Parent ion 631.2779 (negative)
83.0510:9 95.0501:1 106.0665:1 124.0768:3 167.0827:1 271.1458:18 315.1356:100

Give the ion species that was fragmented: [2M-H]-. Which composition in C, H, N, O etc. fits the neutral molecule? C17H20N2O4. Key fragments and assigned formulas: 315.1356 C17H19N2O4-, 271.1458 C16H19N2O2-, 124.0768 C7H10NO-. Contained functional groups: carboxylic acid; amide; benzene ring. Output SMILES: Cc1cc(CNC(=O)C(C)c2c(C)noc2C)ccc1C(=O)O. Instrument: Bruker timsTOF Pro 2. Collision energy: stepped 20/40/60 eV. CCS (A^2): 247.6.
